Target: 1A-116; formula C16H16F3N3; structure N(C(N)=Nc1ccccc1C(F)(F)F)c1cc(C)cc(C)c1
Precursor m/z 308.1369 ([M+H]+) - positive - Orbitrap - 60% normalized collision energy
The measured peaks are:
# major [above 30% of base peak]
105.0698 107.0729 120.0808 122.0964 147.0918 167.0417 233.0952 248.1186
# moderate [5-30%]
79.0541 103.0542 123.0804 251.0983
